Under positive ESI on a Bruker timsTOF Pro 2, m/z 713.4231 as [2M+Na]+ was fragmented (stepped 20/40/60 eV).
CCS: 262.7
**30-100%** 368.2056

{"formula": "C18H27N5O2"}
